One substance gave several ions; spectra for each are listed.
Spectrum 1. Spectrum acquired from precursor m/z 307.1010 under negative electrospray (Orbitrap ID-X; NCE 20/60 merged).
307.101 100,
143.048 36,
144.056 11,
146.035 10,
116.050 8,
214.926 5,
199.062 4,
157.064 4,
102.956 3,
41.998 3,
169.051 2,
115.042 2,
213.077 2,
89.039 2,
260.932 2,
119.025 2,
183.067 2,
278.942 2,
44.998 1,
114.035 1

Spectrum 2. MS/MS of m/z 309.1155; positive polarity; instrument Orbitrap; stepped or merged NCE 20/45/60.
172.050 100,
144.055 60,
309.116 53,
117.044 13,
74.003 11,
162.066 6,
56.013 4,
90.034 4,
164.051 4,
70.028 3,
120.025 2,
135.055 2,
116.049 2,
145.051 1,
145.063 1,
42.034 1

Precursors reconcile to 308.1083 from 307.1010 as [M-H]-, 308.1082 from 309.1155 as [M+H]+.
Question: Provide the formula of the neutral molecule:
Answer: C14H14F2N4O2
Question: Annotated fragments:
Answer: from the [M-H]- precursor, 199.062 C10H7N4O-, 144.056 C8H6N3-, 143.048 C8H5N3-, 116.050 C8H6N-
Question: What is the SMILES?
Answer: O=C(c1ccc(-c2ncn[nH]2)cc1)N1CCOC(C(F)F)C1
